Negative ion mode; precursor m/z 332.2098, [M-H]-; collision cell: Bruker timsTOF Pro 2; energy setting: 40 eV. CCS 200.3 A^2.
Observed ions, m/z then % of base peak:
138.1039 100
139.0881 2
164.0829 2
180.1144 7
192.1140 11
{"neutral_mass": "333.2165", "precursor_ion": "C17H26N5O2-", "fragments": "192.1140 C10H14N3O-, 180.1144 C9H14N3O-, 138.1039 C7H12N3-", "formula": "C17H27N5O2", "rdbe": "7", "groups": "amide, pyrazole", "smiles": "CC(C)(C)c1cc(NC(=O)CCCc2nc(C(C)(C)C)no2)[nH]n1"}
